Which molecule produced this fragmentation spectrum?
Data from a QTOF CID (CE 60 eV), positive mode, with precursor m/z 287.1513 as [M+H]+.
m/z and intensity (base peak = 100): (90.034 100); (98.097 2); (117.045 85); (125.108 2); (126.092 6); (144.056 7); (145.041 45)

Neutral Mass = 286.1430
Precursor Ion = C15H19N4O2+
Fragments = 145.041 C8H5N2O+, 144.056 C8H6N3+, 126.092 C7H12NO+, 117.045 C7H5N2+, 90.034 C6H4N+
Formula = C15H18N4O2
Rdbe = 9
Groups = amide, lactam, benzene ring, pyrazole
Smiles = CC(CN1CCCC1=O)NC(=O)c1cccc2cn[nH]c12
